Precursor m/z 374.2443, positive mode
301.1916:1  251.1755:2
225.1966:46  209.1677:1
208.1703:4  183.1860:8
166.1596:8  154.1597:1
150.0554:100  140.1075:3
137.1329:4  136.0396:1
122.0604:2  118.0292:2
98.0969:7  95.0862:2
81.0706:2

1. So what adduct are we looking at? [M+H]+
2. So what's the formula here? C21H31N3O3
3. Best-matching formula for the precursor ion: C21H32N3O3+
4. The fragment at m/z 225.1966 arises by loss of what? C8H7NO2
5. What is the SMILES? COc1ccc(CC(=O)N2CCC(C3CCCCCN3C(C)=O)CC2)nc1
6. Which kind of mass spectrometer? Bruker timsTOF Pro 2
7. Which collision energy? 40 eV
8. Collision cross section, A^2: 186.9
